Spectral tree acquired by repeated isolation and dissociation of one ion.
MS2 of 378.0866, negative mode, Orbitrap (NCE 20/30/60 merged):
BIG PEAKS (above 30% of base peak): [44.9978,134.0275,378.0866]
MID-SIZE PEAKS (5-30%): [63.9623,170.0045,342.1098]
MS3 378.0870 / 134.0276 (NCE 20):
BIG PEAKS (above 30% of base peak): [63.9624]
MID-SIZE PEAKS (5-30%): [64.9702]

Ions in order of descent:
C12H20ClF3N3O3S-, minus C8H12ClF3N2O gives C4H8NO2S-
adduct	[M+Cl]-
formula	C12H20F3N3O3S
smiles	O=C(NCC1CCN(CC(F)(F)F)C1)N1CCS(=O)(=O)CC1
